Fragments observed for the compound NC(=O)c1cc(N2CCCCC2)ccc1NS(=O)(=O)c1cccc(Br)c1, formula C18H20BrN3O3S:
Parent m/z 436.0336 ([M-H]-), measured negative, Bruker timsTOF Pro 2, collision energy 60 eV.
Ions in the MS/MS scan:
(78.919,100%)
(117.047,4%)
(154.949,10%)
(160.053,10%)
(160.058,2%)
(218.130,18%)
(218.912,74%)
(348.963,2%)
(377.957,5%)
Collision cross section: 197.8
